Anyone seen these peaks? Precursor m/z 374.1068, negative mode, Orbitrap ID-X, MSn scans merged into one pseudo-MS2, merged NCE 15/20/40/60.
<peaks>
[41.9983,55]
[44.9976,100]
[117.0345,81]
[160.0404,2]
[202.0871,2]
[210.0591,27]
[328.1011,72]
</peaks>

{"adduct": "[M+HCOO]-", "formula": "C18H19NO3S", "neutral_losses": "CH2O2 (formic acid from the adduct) to 328.1011", "smiles": "O=C(NCCC(CCO)c1cccs1)c1cc2ccccc2o1"}
